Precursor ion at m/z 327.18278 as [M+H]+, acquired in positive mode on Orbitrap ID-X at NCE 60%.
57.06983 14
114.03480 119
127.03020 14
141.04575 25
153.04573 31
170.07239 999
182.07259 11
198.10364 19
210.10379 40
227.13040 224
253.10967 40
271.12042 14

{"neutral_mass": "326.1754", "formula": "C15H23FN4O3", "fragments": "253.10967 C11H14FN4O2+; 227.13040 C10H16FN4O+; 210.10379 C10H13FN3O+; 170.07239 C7H9FN3O+; 153.04573 C7H6FN2O+", "neutral_losses": "C5H8O2 (a Boc group, as isobutene + CO2) to 227.13040", "groups": "carbamate; pyrimidine; aryl fluoride", "smiles": "Cc1nc(N(C)CC2CN(C(=O)OC(C)(C)C)C2)[nH]c(=O)c1F"}
